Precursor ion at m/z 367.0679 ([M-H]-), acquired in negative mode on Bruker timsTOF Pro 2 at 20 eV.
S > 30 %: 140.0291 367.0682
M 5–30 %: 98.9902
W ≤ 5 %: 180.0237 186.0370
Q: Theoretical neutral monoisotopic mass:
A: 368.0755
Q: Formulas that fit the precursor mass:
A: C15H14F2N4O3S (-0.8 ppm), C11H10F2N10OS (+6.5 ppm), C14H9FN10S (+9.6 ppm); 160 CHNOPSFCl formulas within 10 ppm
Q: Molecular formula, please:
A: C15H14F2N4O3S
Q: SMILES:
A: O=C(CSc1nncn1C1CC1)NC(=O)c1ccc(OC(F)F)cc1
